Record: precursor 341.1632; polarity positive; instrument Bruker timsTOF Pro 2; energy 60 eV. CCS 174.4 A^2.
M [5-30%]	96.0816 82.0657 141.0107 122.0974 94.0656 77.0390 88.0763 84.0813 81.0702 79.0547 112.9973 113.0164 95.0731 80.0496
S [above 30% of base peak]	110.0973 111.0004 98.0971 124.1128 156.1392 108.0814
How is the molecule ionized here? [M+H]+. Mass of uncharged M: 340.1554. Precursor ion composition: C17H26ClN2O3+. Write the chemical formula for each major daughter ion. 156.1392 C9H18NO+, 124.1128 C8H14N+, 111.0004 C6H4Cl+, 110.0973 C7H12N+, 98.0971 C6H12N+. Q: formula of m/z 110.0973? C7H12N+. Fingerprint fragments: 77.0390 = phenyl. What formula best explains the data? C17H25ClN2O3. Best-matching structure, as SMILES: COCCN1CCC(CNC(=O)COc2cccc(Cl)c2)CC1.
